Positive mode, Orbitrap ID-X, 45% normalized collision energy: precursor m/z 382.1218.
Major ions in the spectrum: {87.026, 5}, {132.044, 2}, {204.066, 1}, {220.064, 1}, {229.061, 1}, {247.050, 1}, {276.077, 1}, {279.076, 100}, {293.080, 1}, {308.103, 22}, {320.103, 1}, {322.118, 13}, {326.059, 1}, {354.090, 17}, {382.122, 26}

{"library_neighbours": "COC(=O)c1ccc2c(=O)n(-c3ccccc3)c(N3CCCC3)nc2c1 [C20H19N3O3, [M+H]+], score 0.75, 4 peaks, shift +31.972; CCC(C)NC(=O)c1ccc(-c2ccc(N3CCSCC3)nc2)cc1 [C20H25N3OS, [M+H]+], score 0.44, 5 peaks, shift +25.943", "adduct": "[M+H]+", "neutral_mass": "381.1147", "formula": "C20H19N3O3S", "fragments": "354.090 C18H16N3O3S+; 322.118 C18H16N3O3+; 308.103 C17H14N3O3+; 279.076 C16H11N2O3+; 87.026 C4H7S+", "smiles": "COC(=O)c1ccc2c(=O)n(-c3ccccc3)c(N3CCSCC3)nc2c1"}
